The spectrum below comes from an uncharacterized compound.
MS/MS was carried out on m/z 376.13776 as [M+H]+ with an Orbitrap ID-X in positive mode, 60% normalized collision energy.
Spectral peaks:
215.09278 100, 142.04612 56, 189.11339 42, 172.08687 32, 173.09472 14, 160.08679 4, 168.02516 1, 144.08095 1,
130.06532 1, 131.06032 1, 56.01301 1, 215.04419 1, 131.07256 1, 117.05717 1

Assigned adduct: [M+H]+. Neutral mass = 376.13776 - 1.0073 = 375.1305 Da.
There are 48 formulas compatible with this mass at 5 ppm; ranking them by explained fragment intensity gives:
C18H16F3N5O -0.6 ppm, 100%
C16H21N7S2 +1.3 ppm, 100%
C15H17N7O5 +3.6 ppm, 100%
C16H21N7S2 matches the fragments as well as C18H16F3N5O; still, the formula is C18H16F3N5O (-0.6 ppm, RDBE 12).
Fragment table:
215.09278 C11H11N4O+, loss of C7H6F3N
189.11339 C10H13N4+, loss of C8H4F3NO
173.09472 C10H11N3+, loss of C8H6F3N2O
172.08687 C10H10N3+, loss of C8H7F3N2O
160.08679 C9H10N3+, loss of C9H7F3N2O
142.04612 C7H6F2N+, loss of C11H11FN4O
Fragment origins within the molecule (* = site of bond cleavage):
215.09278 *C(=O)NCc1cc(-c2cccnc2)nn1C
189.11339 *NCc1cc(-c2cccnc2)nn1C
173.09472 *Cc1cc(-c2cccnc2)nn1C
172.08687 *Cc1cc(-c2cccnc2)nn1C
Spectrum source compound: Cn1nc(-c2cccnc2)cc1CNC(=O)Nc1ccc(C(F)(F)F)cc1, C18H16F3N5O.
